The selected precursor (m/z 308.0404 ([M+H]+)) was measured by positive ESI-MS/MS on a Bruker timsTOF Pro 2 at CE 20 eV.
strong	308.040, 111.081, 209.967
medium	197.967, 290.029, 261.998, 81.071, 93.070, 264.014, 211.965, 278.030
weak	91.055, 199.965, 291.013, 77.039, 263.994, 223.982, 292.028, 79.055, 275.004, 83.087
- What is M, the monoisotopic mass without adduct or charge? 307.0320
- Formula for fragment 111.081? C7H11O+
- Losses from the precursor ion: H2O (water) to 290.029
- What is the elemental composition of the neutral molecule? C13H14BrN3O
- Best-matching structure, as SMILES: N#Cc1cc(Br)cnc1NC1CC12CCOCC2
